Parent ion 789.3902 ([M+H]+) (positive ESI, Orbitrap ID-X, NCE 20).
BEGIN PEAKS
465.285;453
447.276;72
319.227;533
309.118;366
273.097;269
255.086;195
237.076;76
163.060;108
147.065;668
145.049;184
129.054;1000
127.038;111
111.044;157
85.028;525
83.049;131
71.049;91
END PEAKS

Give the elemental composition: C38H60O17
Which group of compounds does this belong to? Lipids and lipid-like molecules > Prenol lipids
Write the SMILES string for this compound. C=C1CC23CCC4C(C)(C(=O)OC5OC(CO)C(O)C(O)C5O)CCCC4(C)C2CCC1(OC1OC(CO)C(O)C(O)C1OC1OC(C)C(O)C(O)C1O)C3
So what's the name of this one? Dulcoside A
Where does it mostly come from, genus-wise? Stevia
